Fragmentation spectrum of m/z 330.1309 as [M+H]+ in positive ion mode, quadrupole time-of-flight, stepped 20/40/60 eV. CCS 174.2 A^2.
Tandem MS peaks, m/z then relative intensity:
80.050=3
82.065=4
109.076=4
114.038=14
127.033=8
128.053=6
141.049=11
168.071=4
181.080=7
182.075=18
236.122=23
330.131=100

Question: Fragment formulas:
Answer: 236.122 C12H18N3S+, 182.075 C8H12N3S+, 114.038 C5H8NS+
Question: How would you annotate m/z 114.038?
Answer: C5H8NS+
Question: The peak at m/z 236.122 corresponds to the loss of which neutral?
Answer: C2H6O2S
Question: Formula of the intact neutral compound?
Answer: C14H23N3O2S2
Question: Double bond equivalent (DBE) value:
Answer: 5
Question: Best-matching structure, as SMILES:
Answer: C1CN(c2nc(C3CCCC3)ns2)CCC1S(=O)(=O)CC
